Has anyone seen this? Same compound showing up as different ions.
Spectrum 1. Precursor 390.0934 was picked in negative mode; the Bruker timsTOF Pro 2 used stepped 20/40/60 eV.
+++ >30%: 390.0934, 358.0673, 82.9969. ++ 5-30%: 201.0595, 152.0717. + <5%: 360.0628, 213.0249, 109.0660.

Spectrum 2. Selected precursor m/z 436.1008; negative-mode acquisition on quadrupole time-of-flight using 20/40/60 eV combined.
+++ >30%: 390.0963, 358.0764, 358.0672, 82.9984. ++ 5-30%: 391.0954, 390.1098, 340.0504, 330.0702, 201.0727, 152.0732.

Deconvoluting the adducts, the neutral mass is 391.1007 from 390.0934 as [M-H]-, 391.1026 from 436.1008 as [M+HCOO]-.
Formula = C20H22ClNO3S
Fragments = from the [M-H]- precursor, 358.0673 C19H17ClNO2S-; 152.0717 C8H10NO2-; 82.9969 C4H3S-
Smiles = COC(=O)C1CCCC(C(=O)NC(c2ccc(Cl)cc2)c2cccs2)C1
